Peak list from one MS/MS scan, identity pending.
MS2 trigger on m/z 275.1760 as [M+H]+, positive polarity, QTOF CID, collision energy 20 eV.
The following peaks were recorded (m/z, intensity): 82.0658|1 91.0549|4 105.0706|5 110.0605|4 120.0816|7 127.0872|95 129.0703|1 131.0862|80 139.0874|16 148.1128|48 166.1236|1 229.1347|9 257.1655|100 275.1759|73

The [M+H]+ assignment implies a neutral mass of 275.1760 - 1.0073 = 274.1687 Da.
We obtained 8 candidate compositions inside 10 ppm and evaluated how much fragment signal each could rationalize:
C13H23FN2O3 -2.0 ppm, 34%
C16H22N2O2 +2.2 ppm, 100%
C9H19FN8O +7.8 ppm, 100%
Rather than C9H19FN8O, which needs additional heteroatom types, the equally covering C16H22N2O2 is selected (+2.2 ppm, RDBE 7).
Interpreting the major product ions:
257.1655 C16H21N2O+, loss of water (H2O)
229.1347 C14H17N2O+, loss of C2H6O
148.1128 C10H14N+, loss of C6H9NO2
139.0874 C7H11N2O+, loss of C9H12O
131.0862 C10H11+, loss of C6H12N2O2
127.0872 C6H11N2O+, loss of C10H12O
120.0816 C8H10N+, loss of C8H13NO2
110.0605 C6H8NO+, loss of C10H15NO
105.0706 C8H9+, loss of C8H14N2O2
Substructures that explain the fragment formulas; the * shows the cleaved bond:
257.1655 *CCC(CNC(=O)CC(C)(C)C#N)c1ccccc1
229.1347 *C(CNC(=O)CC(C)(C)C#N)c1ccccc1
148.1128 *CCC(CN*)c1ccccc1
139.0874 *CNC(=O)CC(C)(C)C#N
Candidate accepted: c1cccc(C(CCO)CNC(=O)CC(C)(C)C#N)c1, C16H22N2O2.
